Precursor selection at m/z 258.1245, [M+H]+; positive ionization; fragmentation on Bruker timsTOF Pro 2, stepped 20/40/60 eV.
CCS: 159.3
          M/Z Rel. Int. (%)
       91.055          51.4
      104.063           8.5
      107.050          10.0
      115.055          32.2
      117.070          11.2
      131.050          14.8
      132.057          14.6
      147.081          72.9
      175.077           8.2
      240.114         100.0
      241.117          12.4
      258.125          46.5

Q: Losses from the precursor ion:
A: H2O (water) to 240.114
Q: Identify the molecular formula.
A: C14H15N3O2
Q: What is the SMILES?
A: c1cc(OC)cc(C2(C(=O)Nc3cc[nH]n3)CC2)c1
